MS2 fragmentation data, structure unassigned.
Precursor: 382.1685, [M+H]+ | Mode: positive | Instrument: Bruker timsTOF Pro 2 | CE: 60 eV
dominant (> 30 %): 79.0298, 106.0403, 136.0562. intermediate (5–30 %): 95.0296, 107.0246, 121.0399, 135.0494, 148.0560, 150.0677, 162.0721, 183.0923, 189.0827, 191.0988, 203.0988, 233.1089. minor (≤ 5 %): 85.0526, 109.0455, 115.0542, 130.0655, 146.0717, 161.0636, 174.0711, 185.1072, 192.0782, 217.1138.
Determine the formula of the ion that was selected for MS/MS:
C20H21FN5O2+
Assign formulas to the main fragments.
203.0988 C12H12FN2+, 107.0246 C5H3N2O+, 106.0403 C5H4N3+
Diagnostic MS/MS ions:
109.0455 = fluorobenzyl
MolecularFormula:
C20H20FN5O2
RDBE:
13
Translate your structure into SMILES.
n1(-c2ccccc2F)nc(C)c(C2COCCN2C(=O)c2cnccn2)c1C
